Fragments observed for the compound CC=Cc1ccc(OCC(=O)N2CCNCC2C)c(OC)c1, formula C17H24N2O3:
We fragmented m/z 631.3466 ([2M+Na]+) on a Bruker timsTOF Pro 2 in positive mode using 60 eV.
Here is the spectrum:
(327.168) 100
(227.070) 7
(163.084) 7
(171.042) 3
(141.102) 3
